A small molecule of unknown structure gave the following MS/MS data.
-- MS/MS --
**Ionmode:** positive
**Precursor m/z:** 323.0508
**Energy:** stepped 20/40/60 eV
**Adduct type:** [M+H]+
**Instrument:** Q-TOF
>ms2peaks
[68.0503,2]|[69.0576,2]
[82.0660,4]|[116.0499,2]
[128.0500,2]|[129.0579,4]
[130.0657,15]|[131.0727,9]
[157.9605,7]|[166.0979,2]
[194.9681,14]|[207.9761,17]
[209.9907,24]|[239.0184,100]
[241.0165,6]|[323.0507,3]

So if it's [M+H]+, the molecule itself is 323.0508 - 1.0073 = 322.0435 Da.
Elemental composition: C13H15BrN4O, +1.9 ppm, RDBE 8.
Breaking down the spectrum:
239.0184 C10H12BrN2+, loss of C3H4N2O
209.9907 C9H9BrN+, loss of C4H7N3O
207.9761 C9H7BrN+, loss of C4H9N3O
194.9681 C8H6BrN+, loss of C5H10N3O
157.9605 C5H5BrN+, loss of C8H11N3O
131.0727 C9H9N+, loss of C4H7BrN3O
130.0657 C9H8N+, loss of C4H8BrN3O
Fragment-to-structure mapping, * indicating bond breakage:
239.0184 *CN1CCCC1c1cncc(Br)c1
209.9907 *CCCC(*)c1cncc(Br)c1
207.9761 *CCCC(*)c1cncc(Br)c1
194.9681 *CCC(*)c1cncc(Br)c1
What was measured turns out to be c1(Br)cncc(C2CCCN2Cc2nc(C)no2)c1, i.e. C13H15BrN4O.
